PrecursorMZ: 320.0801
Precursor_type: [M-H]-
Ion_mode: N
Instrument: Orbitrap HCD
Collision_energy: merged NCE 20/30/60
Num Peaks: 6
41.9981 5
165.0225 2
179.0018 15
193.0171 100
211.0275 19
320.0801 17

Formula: C15H16ClN3O3
Groups: amide; benzene ring; pyrimidine; aryl chloride
Smiles: O=C(Cn1cnc2cc(Cl)ccc2c1=O)NCC1CCCO1
